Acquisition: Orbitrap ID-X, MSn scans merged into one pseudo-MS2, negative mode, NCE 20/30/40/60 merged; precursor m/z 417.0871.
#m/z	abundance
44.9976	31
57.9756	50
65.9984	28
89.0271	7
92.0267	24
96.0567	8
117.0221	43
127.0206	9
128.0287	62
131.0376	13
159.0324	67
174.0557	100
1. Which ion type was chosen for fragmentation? [M+HCOO]-
2. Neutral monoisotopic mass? 372.0877
3. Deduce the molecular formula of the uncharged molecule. C19H17ClN2O4
4. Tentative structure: COc1cccc(-c2cc(CNC(=O)c3cc(Cl)ccc3OC)no2)c1
